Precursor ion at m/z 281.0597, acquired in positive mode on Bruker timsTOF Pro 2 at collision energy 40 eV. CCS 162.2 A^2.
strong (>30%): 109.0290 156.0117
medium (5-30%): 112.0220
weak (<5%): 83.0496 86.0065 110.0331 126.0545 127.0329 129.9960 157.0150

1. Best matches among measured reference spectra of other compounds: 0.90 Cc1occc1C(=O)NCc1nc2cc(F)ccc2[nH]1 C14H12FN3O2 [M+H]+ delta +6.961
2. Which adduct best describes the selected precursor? [M+H]+
3. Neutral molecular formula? C12H12N2O4S
4. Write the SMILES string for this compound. C(=O)(O)c1cnc(C(C)NC(=O)c2ccc(C)o2)s1
